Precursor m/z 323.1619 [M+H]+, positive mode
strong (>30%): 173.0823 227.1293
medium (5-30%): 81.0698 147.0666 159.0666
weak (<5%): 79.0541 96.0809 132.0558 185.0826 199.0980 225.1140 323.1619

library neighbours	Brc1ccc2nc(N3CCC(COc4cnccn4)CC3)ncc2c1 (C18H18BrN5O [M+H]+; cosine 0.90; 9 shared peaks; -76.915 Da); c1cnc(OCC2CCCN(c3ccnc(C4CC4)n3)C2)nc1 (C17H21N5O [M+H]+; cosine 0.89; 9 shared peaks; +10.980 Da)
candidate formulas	C17H18N6O (+1.3 ppm), C16H31ClS2 (-2.9 ppm), C16H22F4O2 (-3.0 ppm), C15H28FO2PS (+4.5 ppm); 19 CHNOPSFCl formulas within 5 ppm
formula	C17H18N6O
precursor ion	C17H19N6O+
fragments	227.1293 C13H15N4+; 173.0823 C9H9N4+; 159.0666 C8H7N4+
smiles	c1cnc(OCC2CCCN(c3ncnc4ncccc34)C2)nc1
instrument	Orbitrap ID-X
collision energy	NCE 45%
